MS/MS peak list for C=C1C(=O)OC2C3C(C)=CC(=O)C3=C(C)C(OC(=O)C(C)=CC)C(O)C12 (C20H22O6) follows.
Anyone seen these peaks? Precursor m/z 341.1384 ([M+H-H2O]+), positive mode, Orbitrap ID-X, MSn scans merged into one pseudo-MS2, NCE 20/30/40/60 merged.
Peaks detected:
intense at m/z 341.138 [C20H21O5+] / 323.129 [C20H19O4+] / 291.102 [C19H15O3+] / 137.060 [C8H9O2+] / 135.044 [C8H7O2+] / 122.036 [C7H6O2+] / 94.041 [C6H6O+] / 66.046 [C5H6+].
moderate at m/z 311.128 [C19H19O4+] / 248.084 [C17H12O2+] / 217.086 [C13H13O3+] / 189.091 [C12H13O2+] / 187.075 [C12H11O2+] / 165.055 [C9H9O3+] / 92.026 [C6H4O+] / 77.039 [C6H5+].
